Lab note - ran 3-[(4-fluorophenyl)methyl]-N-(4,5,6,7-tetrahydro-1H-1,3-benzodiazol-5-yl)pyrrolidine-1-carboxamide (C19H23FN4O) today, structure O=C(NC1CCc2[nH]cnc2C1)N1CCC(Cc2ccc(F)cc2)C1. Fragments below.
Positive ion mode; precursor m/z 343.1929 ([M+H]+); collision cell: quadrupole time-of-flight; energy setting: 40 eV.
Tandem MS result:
strong (>30%): 121.076 164.082 180.119
medium (5-30%): 94.065 109.045 135.061 163.092 223.125
Ion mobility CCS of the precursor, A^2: 183.1
